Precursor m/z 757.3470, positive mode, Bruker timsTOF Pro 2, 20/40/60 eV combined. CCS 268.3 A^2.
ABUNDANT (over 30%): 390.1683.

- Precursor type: [2M+Na]+
- What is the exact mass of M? 367.1784
- Assigned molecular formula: C22H25NO4
